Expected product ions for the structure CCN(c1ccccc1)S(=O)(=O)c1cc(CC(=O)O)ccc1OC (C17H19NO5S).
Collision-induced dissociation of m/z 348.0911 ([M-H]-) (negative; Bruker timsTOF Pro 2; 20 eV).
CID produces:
168.996: 30 C7H5O3S-,
184.021: 29,
289.077: 100 C15H15NO3S-,
289.086: 15 C16H17O3S-,
290.098: 7,
304.101: 2 C16H18NO3S-
CCS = 251.4
